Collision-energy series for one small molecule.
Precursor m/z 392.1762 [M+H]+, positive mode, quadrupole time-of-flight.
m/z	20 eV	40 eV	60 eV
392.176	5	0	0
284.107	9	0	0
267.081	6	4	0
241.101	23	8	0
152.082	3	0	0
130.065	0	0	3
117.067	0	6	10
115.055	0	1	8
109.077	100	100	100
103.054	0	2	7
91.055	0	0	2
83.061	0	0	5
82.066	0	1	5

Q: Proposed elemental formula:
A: C18H25N5O3S
Q: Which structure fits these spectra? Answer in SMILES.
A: O=S(=O)(c1cccc2c1CCN(C(=O)NC(C)c1ccn(C)n1)C2)N(C)C
